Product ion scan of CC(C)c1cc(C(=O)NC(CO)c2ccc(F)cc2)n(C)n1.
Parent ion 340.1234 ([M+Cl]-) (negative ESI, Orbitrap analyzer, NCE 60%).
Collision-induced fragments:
54.0344:100 123.0921:15 213.1023:13
